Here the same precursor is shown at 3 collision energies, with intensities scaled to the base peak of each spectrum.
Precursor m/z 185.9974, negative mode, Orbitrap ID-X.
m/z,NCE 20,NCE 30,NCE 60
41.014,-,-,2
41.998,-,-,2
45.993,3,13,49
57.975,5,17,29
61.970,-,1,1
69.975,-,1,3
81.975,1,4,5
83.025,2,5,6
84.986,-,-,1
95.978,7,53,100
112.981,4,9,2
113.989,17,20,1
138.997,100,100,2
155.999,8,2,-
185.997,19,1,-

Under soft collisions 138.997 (C5H3N2OS-) leads; under hard collisions 95.978 (C3N2S-) leads.
{"adduct": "[M-H]-", "fragments": "138.997 C5H3N2OS-; 113.989 C3H2N2OS-; 95.978 C3N2S-; 45.993 NO2-", "formula": "C5H5N3O3S", "class": "Organic nitrogen compounds > Organonitrogen compounds > N-arylamides", "smiles": "CC(=O)Nc1ncc([N+](=O)[O-])s1", "name": "Nithiamide"}
